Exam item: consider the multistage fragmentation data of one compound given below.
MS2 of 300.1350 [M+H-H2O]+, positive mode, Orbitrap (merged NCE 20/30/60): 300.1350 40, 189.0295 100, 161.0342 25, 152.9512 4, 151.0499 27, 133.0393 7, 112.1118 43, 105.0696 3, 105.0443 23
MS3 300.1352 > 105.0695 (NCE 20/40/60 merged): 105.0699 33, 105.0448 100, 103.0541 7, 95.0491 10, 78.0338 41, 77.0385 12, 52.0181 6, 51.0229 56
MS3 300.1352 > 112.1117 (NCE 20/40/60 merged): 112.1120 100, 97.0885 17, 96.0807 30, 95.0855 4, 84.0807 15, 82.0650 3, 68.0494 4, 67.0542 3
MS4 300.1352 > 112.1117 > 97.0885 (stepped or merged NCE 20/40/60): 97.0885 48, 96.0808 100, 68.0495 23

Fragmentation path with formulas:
C16H18N3O3+ -(C9H4N2O3)-> C7H14N+ -(CH3)-> C6H11N+
Give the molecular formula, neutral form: C16H19N3O4. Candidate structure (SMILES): CC(C)(O)C1CCCN1C(=O)c1ccc2[nH]c(=O)c(=O)[nH]c2c1.
